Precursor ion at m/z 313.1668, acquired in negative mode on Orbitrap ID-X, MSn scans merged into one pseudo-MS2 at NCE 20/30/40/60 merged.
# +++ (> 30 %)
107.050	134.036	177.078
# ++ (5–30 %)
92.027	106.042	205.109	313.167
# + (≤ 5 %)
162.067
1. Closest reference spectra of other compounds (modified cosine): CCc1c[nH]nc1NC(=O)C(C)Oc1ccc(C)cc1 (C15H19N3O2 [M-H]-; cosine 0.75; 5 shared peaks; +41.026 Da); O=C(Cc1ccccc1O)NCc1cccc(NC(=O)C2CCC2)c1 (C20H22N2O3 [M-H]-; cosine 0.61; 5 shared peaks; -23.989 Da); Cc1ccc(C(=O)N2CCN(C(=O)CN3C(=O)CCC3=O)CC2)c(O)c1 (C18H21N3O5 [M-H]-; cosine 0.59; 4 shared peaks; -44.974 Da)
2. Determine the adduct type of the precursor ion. [M-H]-
3. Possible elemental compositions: C13H27FO7 (0.0 ppm), C17H22N4O2 (-0.6 ppm), C8H24FN8O2P (-1.0 ppm); 16 CHNOPSFCl formulas within 5 ppm
4. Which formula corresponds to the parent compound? C17H22N4O2
5. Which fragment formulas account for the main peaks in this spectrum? 177.078 C8H9N4O-, 134.036 C6H4N3O-, 107.050 C7H7O-
6. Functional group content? amide; secondary amine; benzene ring; pyrrolidine; pyrazole
7. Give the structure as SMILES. Cc1cccc(OCCC(=O)Nc2cn[nH]c2C2CCNC2)c1
